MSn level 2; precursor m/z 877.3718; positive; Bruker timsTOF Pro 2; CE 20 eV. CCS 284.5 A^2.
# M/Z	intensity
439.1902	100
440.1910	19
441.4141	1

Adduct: [2M+H]+
Formula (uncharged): C21H30N2O6S
